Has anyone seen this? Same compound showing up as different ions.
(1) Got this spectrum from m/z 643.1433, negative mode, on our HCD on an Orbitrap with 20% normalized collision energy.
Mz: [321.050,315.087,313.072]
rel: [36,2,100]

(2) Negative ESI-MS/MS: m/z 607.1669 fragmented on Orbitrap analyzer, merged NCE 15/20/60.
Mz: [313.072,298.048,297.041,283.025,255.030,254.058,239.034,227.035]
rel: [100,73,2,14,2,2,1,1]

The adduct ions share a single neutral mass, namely 608.1739 from 643.1433 as [M+Cl]-; 608.1742 from 607.1669 as [M-H]-.
FORMULA: C28H32O15
FRAGMENTS: from the [M+Cl]- precursor, 313.072 C17H13O6-
CLASS: Isoflavonoids
NP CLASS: Shikimates and Phenylpropanoids / Isoflavonoids
SMILES: COc1ccc(-c2coc3cc(OC4OC(COC5OCC(O)C(O)C5O)C(O)C(O)C4O)c(OC)c(O)c3c2=O)cc1
NAME: Kakkalide
MAIN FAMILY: Fabaceae
